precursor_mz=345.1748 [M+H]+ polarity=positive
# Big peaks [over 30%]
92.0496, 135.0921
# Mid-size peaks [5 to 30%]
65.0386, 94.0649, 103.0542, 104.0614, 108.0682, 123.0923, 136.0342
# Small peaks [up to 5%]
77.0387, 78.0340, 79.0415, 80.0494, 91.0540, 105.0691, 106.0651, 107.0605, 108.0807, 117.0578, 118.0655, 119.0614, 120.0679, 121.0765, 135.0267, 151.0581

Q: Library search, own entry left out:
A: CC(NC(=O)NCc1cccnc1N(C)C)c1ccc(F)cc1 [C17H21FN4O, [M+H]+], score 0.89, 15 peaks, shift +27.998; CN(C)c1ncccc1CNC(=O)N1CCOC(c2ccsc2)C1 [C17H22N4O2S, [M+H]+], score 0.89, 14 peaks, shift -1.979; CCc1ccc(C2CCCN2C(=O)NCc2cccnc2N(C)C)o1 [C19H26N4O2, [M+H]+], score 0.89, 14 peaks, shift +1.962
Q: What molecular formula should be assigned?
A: C18H24N4OS
Q: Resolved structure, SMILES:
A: O=C(NCc1cccnc1N(C)C)NC(CSC)c1ccccc1
Q: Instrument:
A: Bruker timsTOF Pro 2
Q: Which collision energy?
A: 60 eV
Q: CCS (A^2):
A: 183.4
